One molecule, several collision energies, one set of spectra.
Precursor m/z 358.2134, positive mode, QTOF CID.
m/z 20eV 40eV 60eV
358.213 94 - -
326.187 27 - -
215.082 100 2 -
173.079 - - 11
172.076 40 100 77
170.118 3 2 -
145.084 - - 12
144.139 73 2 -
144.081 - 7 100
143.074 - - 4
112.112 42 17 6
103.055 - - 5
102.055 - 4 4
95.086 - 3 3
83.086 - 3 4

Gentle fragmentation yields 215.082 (C12H11N2O2+) as the main ion, while stronger fragmentation makes 144.081 (C10H10N+) the main ion.
Q: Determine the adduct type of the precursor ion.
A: [M+H]+
Q: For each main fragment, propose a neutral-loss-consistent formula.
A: 326.187 C19H24N3O2+; 215.082 C12H11N2O2+; 172.076 C11H10NO+; 144.139 C8H18NO+; 144.081 C10H10N+; 112.112 C7H14N+
Q: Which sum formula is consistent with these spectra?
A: C20H27N3O3
Q: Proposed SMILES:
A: COC1(C)CCCN(C(=O)NCc2cc3ccccc3n(C)c2=O)CC1
